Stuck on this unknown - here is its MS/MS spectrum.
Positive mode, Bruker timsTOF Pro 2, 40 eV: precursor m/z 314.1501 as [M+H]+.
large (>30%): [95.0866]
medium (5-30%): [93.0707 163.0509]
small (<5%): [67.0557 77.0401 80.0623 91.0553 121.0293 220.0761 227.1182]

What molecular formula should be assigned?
C17H19N3O3
What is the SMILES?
c1cc2c(cc1-c1noc(CNC3CCCC4CC43)n1)OCO2
